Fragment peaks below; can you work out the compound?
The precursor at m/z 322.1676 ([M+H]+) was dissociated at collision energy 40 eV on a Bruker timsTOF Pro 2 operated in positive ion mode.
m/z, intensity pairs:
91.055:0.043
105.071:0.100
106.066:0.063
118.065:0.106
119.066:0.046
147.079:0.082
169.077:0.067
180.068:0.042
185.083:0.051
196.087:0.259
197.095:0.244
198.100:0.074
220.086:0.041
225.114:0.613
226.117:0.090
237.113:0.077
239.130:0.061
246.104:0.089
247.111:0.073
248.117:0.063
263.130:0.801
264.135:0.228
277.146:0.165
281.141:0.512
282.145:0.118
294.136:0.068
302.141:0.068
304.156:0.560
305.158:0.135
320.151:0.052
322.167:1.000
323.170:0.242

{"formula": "C18H19N5O", "smiles": "N#CCC1(O)CCN(c2nccc(N3Cc4ccccc4C3)n2)C1"}
